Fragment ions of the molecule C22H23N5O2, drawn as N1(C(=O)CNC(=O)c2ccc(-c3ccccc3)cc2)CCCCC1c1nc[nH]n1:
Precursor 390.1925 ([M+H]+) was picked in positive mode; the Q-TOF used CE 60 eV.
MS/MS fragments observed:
70.040 = 8 C2H4N3+
84.081 = 47 C5H10N+
151.055 = 7 C12H7+
152.063 = 44 C12H8+
153.071 = 74 C12H9+
181.066 = 100 C13H9O+
